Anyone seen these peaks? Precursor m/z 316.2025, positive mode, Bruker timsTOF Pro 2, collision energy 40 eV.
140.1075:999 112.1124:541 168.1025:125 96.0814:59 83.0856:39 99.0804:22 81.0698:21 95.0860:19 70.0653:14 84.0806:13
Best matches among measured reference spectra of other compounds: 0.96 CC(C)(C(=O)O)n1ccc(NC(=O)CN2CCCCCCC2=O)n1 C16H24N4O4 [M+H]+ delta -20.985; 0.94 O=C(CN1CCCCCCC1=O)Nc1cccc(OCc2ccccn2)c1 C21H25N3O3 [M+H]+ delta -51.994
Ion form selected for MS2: [M+H]+
Formulas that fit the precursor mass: C13H28F3N3S (-1.2 ppm), C9H27FN7O2P (+1.4 ppm), C18H25N3O2 (+1.7 ppm), C8H26FN9OS (-4.1 ppm); 18 CHNOPSFCl formulas within 10 ppm
Formula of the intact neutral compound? C18H25N3O2
Label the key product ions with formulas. 168.1025 C9H14NO2+, 140.1075 C8H14NO+, 112.1124 C7H14N+
Please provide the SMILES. O=C1CCCCCCN1CC(=O)N(Cc1cccnc1)C1CC1
